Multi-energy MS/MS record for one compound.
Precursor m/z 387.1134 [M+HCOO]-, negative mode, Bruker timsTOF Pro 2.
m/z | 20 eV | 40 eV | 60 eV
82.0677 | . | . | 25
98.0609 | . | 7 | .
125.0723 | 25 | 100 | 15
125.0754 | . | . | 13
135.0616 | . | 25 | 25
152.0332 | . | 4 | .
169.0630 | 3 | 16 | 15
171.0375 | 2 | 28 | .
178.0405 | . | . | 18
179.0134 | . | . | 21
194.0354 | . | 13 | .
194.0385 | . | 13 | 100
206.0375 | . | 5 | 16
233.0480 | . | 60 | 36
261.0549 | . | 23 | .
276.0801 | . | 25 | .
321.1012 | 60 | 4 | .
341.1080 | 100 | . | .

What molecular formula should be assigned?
C16H20ClFN2O3
2D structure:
CC(C)(C(=O)N1CCCC(O)(C(N)=O)C1)c1ccc(Cl)cc1F
Which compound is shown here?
1-[2-(4-chloro-2-fluorophenyl)-2-methylpropanoyl]-3-hydroxypiperidine-3-carboxamide
